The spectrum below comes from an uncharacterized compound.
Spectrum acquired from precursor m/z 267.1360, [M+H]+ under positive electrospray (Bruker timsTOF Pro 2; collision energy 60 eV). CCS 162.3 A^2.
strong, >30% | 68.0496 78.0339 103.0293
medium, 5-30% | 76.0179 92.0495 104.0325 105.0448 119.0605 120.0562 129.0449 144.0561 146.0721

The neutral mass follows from [M+H]+ as 267.1360 - 1.0073 = 266.1287 Da.
For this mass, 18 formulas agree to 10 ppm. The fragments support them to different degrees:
C11H15FN6O -1.6 ppm, 97%
C14H14N6 +2.7 ppm, 97%
C13H18N2O4 +7.8 ppm, 95%
C11H18N6S -9.9 ppm, 97%
Equal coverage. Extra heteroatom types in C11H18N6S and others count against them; C14H14N6 stands (+2.7 ppm, RDBE 11).
Explaining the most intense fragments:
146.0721 C8H8N3+, loss of C6H7N3
144.0561 C8H6N3+, loss of C6H9N3
129.0449 C8H5N2+, loss of C6H10N4
120.0562 C6H6N3+, loss of C8H9N3
119.0605 C7H7N2+, loss of C7H8N4
105.0448 C6H5N2+, loss of C8H10N4
103.0293 C6H3N2+, loss of C8H12N4
78.0339 C5H4N+, loss of C9H11N5
76.0179 C5H2N+, loss of C9H13N5
Interpreted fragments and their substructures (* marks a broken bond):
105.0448 *c1ncccc1C#N
103.0293 *c1ncccc1C#N
78.0339 *c1cccnc1*
76.0179 *c1cccnc1*
The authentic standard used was 2-{3-cyclopropyl-5H,6H,7H,8H-[1,2,4]triazolo[4,3-a]pyrazin-7-yl}pyridine-3-carbonitrile, C14H14N6, SMILES N#Cc1cccnc1N1CCn2c(nnc2C2CC2)C1.
